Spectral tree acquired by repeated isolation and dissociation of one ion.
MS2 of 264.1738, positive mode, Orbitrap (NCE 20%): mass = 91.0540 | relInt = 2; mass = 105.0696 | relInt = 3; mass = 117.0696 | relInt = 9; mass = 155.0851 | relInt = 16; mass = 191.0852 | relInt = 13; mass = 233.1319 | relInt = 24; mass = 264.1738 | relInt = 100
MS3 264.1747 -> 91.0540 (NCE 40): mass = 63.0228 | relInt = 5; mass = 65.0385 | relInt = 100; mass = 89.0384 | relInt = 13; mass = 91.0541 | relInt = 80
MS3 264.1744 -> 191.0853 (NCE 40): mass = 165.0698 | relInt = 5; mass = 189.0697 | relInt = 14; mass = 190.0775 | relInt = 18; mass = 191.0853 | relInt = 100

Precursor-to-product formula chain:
C19H22N+ -(C12H15N)-> C7H7+
C19H22N+ -(C4H11N)-> C15H11+
Adduct	[M+H]+
Formula	C19H21N
Smiles	c12ccccc1C=Cc1ccccc1C2CCCNC
Name	protriptyline
